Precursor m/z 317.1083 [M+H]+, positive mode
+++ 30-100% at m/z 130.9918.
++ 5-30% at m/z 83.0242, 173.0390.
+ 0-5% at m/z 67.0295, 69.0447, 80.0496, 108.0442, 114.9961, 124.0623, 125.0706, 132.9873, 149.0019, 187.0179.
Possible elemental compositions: C13H23Cl2FO3 (+0.6 ppm), C12H17FN4O3S (+1.5 ppm), C22H17Cl (-2.7 ppm); 61 CHNOPSFCl formulas within 10 ppm. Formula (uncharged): C12H17FN4O3S. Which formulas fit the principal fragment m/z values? 83.0242 C3H3N2O+. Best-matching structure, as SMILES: c1c(NS(=O)(=O)c2cnn(C(C)C)c2)noc1C(C)(C)F. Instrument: Bruker timsTOF Pro 2. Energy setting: 40 eV. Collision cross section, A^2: 175.7.
